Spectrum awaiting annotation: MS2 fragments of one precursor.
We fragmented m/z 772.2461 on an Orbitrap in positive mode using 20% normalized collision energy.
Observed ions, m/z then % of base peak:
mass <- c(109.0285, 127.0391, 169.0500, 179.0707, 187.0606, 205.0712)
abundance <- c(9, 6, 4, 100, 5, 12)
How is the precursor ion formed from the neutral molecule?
[M+H]+
Neutral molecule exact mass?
771.2374
Top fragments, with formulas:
205.0712 C8H13O6+, 187.0606 C8H11O5+, 179.0707 C10H11O3+, 169.0500 C8H9O4+, 127.0391 C6H7O3+, 109.0285 C6H5O2+
Calculated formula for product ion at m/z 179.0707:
C10H11O3+
How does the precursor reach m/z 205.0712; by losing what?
C29H29NO11
Elemental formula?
C37H41NO17
Name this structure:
Amidepsine H
Inferred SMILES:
OC1C(CO)OC(Oc2cc(OC(=O)c3c(C)cc(OC)cc3OC)cc(C)c2C(=O)Oc2cc(C)c(C(=O)NC(C)C(=O)O)c(O)c2)C(OC(C)=O)C1O
